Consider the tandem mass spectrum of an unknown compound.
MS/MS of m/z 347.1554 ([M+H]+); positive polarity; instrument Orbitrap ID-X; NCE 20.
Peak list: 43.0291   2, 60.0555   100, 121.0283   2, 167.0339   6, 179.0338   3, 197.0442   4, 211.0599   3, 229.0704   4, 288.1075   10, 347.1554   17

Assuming [M+H]+, what neutral mass results? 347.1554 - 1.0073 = 346.1481 Da.
Entry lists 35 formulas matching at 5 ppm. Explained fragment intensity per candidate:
C11H24F2N4O4S -1.5 ppm, 94%
C13H22N4O7 -2.1 ppm, 98%
C9H18F4N8O2 -2.2 ppm, 92%
C10H22F3N6O2P -3.7 ppm, 89%
C14H26N4O2S2 -4.6 ppm, 88%
C13H22N4O7 is favoured by the fragmentation data (-2.1 ppm; RDBE 5).
Working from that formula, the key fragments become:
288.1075 C12H18NO7+, loss of CH5N3
229.0704 C10H13O6+, loss of C3H10N4O
211.0599 C10H11O5+, loss of C3H12N4O2
197.0442 C9H9O5+, loss of C4H14N4O2
167.0339 C8H7O4+, loss of C5H16N4O3
60.0555 CH6N3+, loss of C12H17NO7
Final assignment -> Laninamivir, C13H22N4O7, COC(C(O)CO)C1OC(C(=O)O)=CC(N=C(N)N)C1NC(C)=O
Closely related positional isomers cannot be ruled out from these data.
